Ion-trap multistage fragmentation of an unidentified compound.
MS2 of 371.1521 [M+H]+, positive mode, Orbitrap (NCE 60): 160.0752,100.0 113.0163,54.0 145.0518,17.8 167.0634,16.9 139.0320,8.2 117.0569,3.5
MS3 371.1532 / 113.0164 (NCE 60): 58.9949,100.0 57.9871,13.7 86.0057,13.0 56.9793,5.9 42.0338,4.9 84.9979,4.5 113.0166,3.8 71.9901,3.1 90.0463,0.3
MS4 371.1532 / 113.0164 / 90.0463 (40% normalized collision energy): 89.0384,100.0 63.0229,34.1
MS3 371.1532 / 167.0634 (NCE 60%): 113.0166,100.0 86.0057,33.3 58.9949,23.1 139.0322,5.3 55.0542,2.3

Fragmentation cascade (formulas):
C19H23N4O2S+, minus C15H18N2O2 gives C4H5N2S+
C19H23N4O2S+, minus C11H12N2O2 gives C8H11N2S+
Q: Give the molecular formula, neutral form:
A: C19H22N4O2S
Q: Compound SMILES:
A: COc1ccc2[nH]cc(CC(=O)NC3CCN(c4nccs4)CC3)c2c1
